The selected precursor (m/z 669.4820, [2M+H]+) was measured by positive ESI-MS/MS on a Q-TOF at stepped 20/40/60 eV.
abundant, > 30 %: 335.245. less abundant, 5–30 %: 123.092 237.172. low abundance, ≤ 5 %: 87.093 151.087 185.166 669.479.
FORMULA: C18H30N4O2
GROUPS: amide, piperazine, pyrazole
SMILES: Cc1n[nH]c(C)c1C(C)C(=O)N1CCN(C(=O)CCC(C)C)CC1
